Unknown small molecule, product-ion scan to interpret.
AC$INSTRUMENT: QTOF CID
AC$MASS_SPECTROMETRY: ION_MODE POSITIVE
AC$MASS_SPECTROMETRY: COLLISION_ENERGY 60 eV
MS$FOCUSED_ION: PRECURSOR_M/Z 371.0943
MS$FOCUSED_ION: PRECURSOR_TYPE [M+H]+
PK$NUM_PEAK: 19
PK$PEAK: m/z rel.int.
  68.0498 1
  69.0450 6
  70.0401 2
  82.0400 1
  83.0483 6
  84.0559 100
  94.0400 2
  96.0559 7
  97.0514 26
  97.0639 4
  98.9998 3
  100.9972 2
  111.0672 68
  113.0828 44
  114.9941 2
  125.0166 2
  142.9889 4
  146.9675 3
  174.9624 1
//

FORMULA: C15H19ClN4O3S
RDBE: 8
SMILES: Cn1nncc1CNS(=O)(=O)c1cc(Cl)ccc1OCCC1CC1
